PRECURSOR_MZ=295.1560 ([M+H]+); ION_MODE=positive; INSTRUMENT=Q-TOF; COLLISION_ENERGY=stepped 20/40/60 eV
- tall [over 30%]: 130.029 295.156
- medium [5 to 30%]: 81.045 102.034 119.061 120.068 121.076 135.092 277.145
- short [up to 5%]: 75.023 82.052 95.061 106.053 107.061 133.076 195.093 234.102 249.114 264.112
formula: C17H18N4O
smiles: CN(CC1CCn2ccnc2C1)C(=O)c1cccc(C#N)c1
